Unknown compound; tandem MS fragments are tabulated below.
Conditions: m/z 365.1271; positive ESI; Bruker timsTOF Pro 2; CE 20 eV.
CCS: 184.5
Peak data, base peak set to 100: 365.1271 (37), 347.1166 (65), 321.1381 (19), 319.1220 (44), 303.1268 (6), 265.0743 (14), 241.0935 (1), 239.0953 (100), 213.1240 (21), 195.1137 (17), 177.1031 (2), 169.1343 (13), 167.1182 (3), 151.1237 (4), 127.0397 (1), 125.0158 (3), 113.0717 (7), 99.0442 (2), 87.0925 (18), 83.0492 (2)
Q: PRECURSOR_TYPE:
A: [M+H]+
Q: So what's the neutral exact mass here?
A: 364.1190
Q: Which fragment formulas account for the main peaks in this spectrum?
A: 347.1166 C18H20ClN2O3+; 319.1220 C17H20ClN2O2+; 239.0953 C12H16ClN2O+
Q: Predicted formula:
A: C18H21ClN2O4
Q: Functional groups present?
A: carboxylic acid; amide; benzene ring; piperazine; aryl chloride
Q: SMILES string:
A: O=C(Cc1cccc(Cl)c1)N1CCN(C(=O)C2(C(=O)O)CCC2)CC1
